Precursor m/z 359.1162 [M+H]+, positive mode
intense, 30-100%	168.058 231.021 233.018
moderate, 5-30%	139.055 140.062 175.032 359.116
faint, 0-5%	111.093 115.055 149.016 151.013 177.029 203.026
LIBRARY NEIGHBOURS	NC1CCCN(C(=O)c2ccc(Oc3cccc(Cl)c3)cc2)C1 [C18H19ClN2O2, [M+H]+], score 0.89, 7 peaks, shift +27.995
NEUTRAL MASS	358.1084
CANDIDATE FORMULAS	C19H19ClN2O3 (+1.4 ppm), C17H21ClF2N2S (+2.0 ppm), C11H23ClN4O5S (+3.2 ppm), C19H22Cl2F2 (+6.3 ppm), C10H12F2N10O3 (+7.6 ppm); 106 CHNOPSFCl formulas within 10 ppm
FORMULA	C19H19ClN2O3
GROUPS	amide, benzene ring, pyrrolidine, aryl chloride
SMILES	NC(=O)CC1CCN(C(=O)c2ccc(Oc3cccc(Cl)c3)cc2)C1
INSTRUMENT	Bruker timsTOF Pro 2
COLLISION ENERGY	stepped 20/40/60 eV
CCS	190.2
